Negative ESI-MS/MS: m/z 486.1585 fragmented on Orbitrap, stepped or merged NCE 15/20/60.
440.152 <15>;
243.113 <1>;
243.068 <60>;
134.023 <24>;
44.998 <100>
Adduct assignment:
[M+HCOO]-
What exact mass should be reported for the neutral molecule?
441.1601
Which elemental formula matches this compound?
C25H20FN5O2
Assigned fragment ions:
440.152 C25H19FN5O2-; 243.068 C12H8FN4O-; 134.023 C5H2N4O-
Which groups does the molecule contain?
amide, benzene ring, pyrazole, pyrimidine, aryl fluoride
Structure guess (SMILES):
O=C(NCCn1ncc2c(=O)n(Cc3ccc(F)cc3)cnc21)c1cccc2ccccc12
